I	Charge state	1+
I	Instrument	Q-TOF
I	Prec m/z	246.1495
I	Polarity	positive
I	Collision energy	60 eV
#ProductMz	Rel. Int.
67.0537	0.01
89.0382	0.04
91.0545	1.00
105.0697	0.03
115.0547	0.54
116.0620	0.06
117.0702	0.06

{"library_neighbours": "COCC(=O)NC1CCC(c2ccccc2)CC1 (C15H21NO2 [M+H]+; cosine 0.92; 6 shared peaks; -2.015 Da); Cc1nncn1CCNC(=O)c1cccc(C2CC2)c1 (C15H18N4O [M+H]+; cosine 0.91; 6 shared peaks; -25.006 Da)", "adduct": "[M+H]+", "formula": "C15H19NO2", "smiles": "O=C(NCC(CO)c1ccccc1)C1CC=CC1"}
